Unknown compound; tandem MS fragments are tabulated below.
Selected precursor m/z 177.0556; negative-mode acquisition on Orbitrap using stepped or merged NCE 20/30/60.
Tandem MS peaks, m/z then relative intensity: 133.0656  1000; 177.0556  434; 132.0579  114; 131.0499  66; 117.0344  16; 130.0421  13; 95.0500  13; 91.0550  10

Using [M-H]-, the arithmetic 177.0556 + 1.0073 gives 178.0629 Da for M.
Q: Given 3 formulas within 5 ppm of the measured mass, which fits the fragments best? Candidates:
C8H12F2S +0.6 ppm, 1%
C10H10O3 -0.7 ppm, 100%
C5H11ClN4O +4.1 ppm, 0%
Second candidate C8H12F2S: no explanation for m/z 133.0656. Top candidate C10H10O3: C9H9O-.
The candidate C10H10O3 wins on explained fragment intensity; error -0.7 ppm, RDBE 6.
Top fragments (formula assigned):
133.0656 C9H9O-, loss of carbon dioxide (CO2)
132.0579 C9H8O-, loss of CHO2
131.0499 C9H7O-, loss of formic acid (or H2O + CO) (CH2O2)
Pieces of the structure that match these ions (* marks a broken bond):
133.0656 *c1cc(O)ccc1C(*)CC
132.0579 *c1cc(O)ccc1C(*)CC
131.0499 *c1cc(O)ccc1C(*)CC
Molecule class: Organoheterocyclic compounds > Benzofurans > Benzofuranones
Anyone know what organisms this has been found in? Curvularia lunata
Solution: 3-ethyl-6-hydroxyphthalide (C10H10O3), SMILES CCC1OC(=O)c2cc(O)ccc21.
